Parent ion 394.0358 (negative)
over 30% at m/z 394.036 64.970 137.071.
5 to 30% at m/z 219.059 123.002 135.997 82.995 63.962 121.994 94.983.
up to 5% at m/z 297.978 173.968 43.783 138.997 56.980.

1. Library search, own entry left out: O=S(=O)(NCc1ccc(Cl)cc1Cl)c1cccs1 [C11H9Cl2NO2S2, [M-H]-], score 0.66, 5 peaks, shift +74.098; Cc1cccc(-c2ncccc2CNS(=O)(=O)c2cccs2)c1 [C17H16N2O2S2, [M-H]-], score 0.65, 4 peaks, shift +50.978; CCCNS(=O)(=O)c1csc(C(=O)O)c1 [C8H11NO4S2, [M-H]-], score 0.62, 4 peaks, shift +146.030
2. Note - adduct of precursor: [M-H]-
3. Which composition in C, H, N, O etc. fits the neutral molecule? C16H17N3O3S3
4. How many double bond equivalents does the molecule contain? 10
5. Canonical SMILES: O=S(=O)(NCc1cccs1)c1cc(-c2noc(C3CCCC3)n2)cs1
6. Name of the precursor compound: 4-(5-CYCLOPENTYL-1,2,4-OXADIAZOL-3-YL)-N-[(THIOPHEN-2-YL)METHYL]THIOPHENE-2-SULFONAMIDE
7. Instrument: Orbitrap ID-X
8. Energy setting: NCE 20/45/60 merged
